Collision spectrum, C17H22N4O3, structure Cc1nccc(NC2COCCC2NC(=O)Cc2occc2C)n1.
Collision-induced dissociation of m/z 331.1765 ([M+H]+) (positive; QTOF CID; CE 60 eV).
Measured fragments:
strong (>30%): 95.050 [C6H7O+] 95.061 [C5H7N2+] 110.072 [C5H8N3+] 122.072 [C6H8N3+] 136.088 [C7H10N3+]
medium (5-30%): 83.050 [C5H7O+] 93.045 [C5H5N2+] 94.053 [C5H6N2+] 100.076 [C5H10NO+] 109.076 [C6H9N2+] 134.072 [C7H8N3+] 164.083 [C8H10N3O+]
Ion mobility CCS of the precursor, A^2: 181.9
